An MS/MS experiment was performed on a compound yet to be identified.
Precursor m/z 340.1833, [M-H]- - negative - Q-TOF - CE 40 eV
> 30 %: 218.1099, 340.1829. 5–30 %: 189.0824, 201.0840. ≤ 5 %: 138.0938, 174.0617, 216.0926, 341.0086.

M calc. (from [M-H]-): 340.1833 + 1.0073 = 341.1906 Da
Of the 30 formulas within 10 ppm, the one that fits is C20H24FN3O (+0.7 ppm, RDBE 10).
Interpretation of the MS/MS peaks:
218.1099 C12H13FN3-, loss of C8H10O
201.0840 C12H10FN2-, loss of C8H13NO
189.0824 C11H10FN2-, loss of C9H13NO
174.0617 C10H7FN2-, loss of C10H16NO
138.0938 C8H12NO-, loss of C12H11FN2
Correct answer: O=C(C1C2CCCCC21)N1CCC(c2nc3c(F)cccc3[nH]2)CC1 with formula C20H24FN3O
Caveat: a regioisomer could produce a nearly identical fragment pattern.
